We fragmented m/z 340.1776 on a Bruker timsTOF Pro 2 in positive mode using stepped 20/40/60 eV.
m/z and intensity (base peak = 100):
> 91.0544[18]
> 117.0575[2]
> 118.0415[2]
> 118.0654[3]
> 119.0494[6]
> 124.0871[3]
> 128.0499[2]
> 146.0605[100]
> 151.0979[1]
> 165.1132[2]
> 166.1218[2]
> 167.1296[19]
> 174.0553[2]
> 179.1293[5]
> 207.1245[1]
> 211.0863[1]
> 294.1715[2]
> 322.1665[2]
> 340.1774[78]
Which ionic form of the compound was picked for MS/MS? [M+H]+
Possible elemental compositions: C15H30FNO2S2 (+0.4 ppm), C9H23FN9O2P (+2.0 ppm), C18H21N5O2 (+2.4 ppm), C15H31ClNO3P (-7.9 ppm); 33 CHNOPSFCl formulas within 10 ppm
What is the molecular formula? C18H21N5O2
Looking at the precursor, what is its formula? C18H22N5O2+
Key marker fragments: 91.0544 = benzyl/tropylium
Give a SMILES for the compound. CC(C)c1nnc2n1CCN(C(=O)CN1Cc3ccccc3C1=O)C2
